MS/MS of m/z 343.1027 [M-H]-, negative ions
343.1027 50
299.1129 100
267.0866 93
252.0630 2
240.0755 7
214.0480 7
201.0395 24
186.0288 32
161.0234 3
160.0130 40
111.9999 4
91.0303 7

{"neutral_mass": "344.1096", "candidate_formulas": "C14H15F3N4O3 (+1.0 ppm), C14H23F3O2S2 (+2.4 ppm), C16H24O4S2 (-4.7 ppm), C20H13FN4O (+7.7 ppm), C11H19F3N4O3S (-8.8 ppm); 82 CHNOPSFCl formulas within 10 ppm", "formula": "C14H15F3N4O3", "smiles": "c1cn2nc(C(F)(F)F)cc2c(N2CCC(COC)(C(=O)O)C2)n1", "instrument": "Bruker timsTOF Pro 2", "collision_energy": "stepped 20/40/60 eV", "ccs": "178.3"}
